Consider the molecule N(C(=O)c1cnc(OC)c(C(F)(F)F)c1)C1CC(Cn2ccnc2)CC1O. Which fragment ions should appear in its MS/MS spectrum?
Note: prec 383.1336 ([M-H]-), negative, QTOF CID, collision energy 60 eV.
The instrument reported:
67.031 16
116.995 24
126.015 12 C6H2F2N-
144.006 23 C6HF3N-
161.009 100
176.033 41 C7H5F3NO-
201.027 4
CCS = 192.5
